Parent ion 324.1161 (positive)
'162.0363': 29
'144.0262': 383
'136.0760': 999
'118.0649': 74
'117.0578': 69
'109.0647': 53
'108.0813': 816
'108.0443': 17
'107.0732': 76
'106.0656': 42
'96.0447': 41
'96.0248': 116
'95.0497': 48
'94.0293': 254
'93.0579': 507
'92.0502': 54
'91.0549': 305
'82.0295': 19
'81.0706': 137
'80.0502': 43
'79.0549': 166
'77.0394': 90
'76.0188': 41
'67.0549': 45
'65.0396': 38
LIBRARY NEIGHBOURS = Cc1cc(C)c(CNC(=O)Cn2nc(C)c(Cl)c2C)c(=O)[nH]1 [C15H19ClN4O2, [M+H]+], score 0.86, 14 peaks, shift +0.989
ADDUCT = [M+H]+
NEUTRAL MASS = 323.1081
CANDIDATE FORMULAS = C9H21Cl2F2N5O (-0.9 ppm), C15H15F2N3O3 (+2.1 ppm), C15H18ClF4N (+7.5 ppm), C12H19F2N3O3S (-8.3 ppm); 55 CHNOPSFCl formulas within 10 ppm
FORMULA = C15H15F2N3O3
GROUPS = amide; pyridine
SMILES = Cc1c[nH]c(CNC(=O)c2ccc(OC(F)F)cn2)c(C)c1=O
NAME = 5-(difluoromethoxy)-N-[(3,5-dimethyl-4-oxo-1,4-dihydropyridin-2-yl)methyl]pyridine-2-carboxamide
INSTRUMENT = Bruker timsTOF Pro 2
COLLISION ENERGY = 60 eV
CCS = 175.9
